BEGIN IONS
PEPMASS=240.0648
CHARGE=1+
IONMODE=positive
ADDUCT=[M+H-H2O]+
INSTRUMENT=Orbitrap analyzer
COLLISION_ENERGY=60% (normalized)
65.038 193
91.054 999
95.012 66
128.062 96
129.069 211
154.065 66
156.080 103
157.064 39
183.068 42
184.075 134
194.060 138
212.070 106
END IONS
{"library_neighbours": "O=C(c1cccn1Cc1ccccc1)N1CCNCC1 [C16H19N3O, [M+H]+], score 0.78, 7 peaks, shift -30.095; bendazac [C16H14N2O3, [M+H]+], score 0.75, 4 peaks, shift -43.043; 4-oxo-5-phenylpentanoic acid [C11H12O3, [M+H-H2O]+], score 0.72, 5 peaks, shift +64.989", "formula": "C14H11NO4", "neutral_losses": "CO (carbon monoxide) to 212.070; CH2O2 (formic acid (or H2O + CO)) to 194.060", "diagnostic_ions": "91.054 = benzyl/tropylium", "smiles": "O=C(O)c1occc1CN1C(=O)Cc2ccccc21"}
